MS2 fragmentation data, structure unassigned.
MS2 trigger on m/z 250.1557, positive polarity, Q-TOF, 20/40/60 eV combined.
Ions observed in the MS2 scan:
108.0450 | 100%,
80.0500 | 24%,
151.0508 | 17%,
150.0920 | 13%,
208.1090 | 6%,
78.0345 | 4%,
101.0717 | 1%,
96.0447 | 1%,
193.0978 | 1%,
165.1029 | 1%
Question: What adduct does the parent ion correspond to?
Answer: [M+H]+
Question: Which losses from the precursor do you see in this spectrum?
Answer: C3H6 (propene) to 208.1090
Question: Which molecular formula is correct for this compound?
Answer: C13H19N3O2
Question: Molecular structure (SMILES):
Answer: O(c1ncccc1CNC(=O)N1CCC1)C(C)C
